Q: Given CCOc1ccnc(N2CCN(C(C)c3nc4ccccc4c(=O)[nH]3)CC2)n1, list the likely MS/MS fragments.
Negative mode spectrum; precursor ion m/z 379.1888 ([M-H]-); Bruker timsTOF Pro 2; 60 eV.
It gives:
171.057=1000, 173.071=494, 110.035=479, 184.050=292, 145.040=263, 198.070=245, 158.049=232, 171.073=134
